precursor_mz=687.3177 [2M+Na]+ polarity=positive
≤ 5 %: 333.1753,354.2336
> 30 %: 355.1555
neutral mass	332.1649
formula	C17H21FN4O2
precursor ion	C34H42F2N8NaO4+
instrument	Bruker timsTOF Pro 2
collision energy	stepped 20/40/60 eV
ccs	258.0
